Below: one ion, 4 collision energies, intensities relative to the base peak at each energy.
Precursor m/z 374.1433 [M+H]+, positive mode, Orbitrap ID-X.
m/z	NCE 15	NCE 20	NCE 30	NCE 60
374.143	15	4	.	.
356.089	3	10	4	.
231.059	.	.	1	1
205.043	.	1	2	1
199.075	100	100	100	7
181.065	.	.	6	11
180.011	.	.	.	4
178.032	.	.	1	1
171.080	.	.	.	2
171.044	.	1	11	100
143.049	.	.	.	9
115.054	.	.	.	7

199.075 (C13H11O2+) dominates at low energy and 171.044 (C11H7O2+) at high energy.
Formula: C20H23NO4S
Smiles: CCOc1ccc2ccccc2c1C(=O)N1CCC(SCC(=O)OC)C1
